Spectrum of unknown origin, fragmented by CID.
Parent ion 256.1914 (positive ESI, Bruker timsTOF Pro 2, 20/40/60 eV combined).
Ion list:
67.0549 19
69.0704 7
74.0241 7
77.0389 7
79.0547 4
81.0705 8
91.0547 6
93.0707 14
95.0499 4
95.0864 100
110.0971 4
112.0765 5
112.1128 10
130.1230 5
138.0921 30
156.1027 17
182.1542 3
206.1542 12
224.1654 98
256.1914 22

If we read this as [M+H]+, the neutral should be 256.1914 - 1.0073 = 255.1841 Da.
Exam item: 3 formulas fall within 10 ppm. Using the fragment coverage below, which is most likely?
C14H25NO3 +2.7 ppm, 93%
C12H22FN5 -7.1 ppm, 55%
C7H22FN7O2 +8.7 ppm, 38%
m/z 224.1654 cannot arise from C12H22FN5, but from C14H25NO3 it is readily C13H22NO2+.
Fragments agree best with C14H25NO3, which has 3 rings plus double bonds and a +2.7 ppm error.
Observed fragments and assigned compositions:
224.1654 C13H22NO2+, loss of methanol (CH4O)
206.1542 C13H20NO+, loss of CH6O2
156.1027 C8H14NO2+, loss of C6H12O
138.0921 C8H12NO+, loss of C6H14O2
112.1128 C7H14N+, loss of C7H12O3
95.0864 C7H11+, loss of C7H15NO3
93.0707 C7H9+, loss of C7H17NO3
81.0705 C6H9+, loss of C8H17NO3
67.0549 C5H7+, loss of C9H19NO3
Portions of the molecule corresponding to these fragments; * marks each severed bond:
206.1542 *CC1(CNC(=O)CC2(*)CCC2)CCCC1
112.1128 *CC1(CN*)CCCC1
95.0864 *CC1(C*)CCCC1
93.0707 *CC1(C*)CCCC1
The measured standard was N-{[1-(hydroxymethyl)cyclopentyl]methyl}-2-(1-methoxycyclobutyl)acetamide (C14H25NO3), SMILES COC1(CC(=O)NCC2(CO)CCCC2)CCC1.
